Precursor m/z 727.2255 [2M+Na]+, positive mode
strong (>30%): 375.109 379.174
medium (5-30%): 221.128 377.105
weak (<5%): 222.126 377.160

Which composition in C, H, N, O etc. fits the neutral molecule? C17H21ClN2O4. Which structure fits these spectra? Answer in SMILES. O=C(c1c(O)cccc1Cl)N1CCCC(C(=O)N2CCOCC2)C1. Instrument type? Bruker timsTOF Pro 2. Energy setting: stepped 20/40/60 eV. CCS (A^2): 253.9.
